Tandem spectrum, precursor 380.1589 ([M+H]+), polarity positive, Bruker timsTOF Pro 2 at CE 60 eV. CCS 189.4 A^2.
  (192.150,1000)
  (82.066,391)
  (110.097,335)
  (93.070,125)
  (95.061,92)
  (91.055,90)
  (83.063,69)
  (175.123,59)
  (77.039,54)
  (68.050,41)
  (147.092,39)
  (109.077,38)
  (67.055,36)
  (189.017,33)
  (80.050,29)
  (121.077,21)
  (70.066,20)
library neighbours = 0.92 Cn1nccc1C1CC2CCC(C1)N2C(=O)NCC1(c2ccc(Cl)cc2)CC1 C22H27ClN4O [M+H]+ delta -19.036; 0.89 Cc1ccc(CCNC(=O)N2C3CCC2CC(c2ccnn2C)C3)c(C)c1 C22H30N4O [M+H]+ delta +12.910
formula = C19H20F3N3O2
groups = amide; phenol; benzene ring; piperidine; pyrrolidine; pyrazole; trifluoromethyl
smiles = Cn1nccc1C1CC2CCC(C1)N2C(=O)c1ccc(C(F)(F)F)cc1O
